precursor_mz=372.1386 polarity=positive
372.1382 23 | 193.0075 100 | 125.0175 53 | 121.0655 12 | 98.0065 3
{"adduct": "[M+H]+", "formula": "C19H21N3O3S", "fragments": "193.0075 C8H5N2O2S+, 125.0175 C5H5N2S+, 121.0655 C8H9O+", "groups": "amide, methoxy, benzene ring, thiazole, pyrimidine", "smiles": "n1cc(C(=O)NC(C)CCc2ccc(OC)cc2)c(=O)n2c(C)csc12", "instrument": "Bruker timsTOF Pro 2", "collision_energy": "20/40/60 eV combined", "ccs": "177.1"}
